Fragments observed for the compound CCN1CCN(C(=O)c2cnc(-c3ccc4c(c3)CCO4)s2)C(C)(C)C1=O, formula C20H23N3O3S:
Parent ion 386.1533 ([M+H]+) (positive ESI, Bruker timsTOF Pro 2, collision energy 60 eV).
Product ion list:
(84.081, 5) (C5H10N+) / (113.072, 6) (C5H9N2O+) / (140.108, 13) (C8H14NO+) / (145.053, 36) / (155.119, 15) (C8H15N2O+) / (163.022, 13) / (176.030, 9) (C8H6N3S+) / (176.053, 5) (C10H10NS+) / (189.025, 21) (C10H7NOS+) / (202.033, 100) (C11H8NOS+) / (204.049, 40) (C11H10NOS+) / (230.028, 7) (C12H8NO2S+)
Ion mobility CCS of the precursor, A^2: 200.8
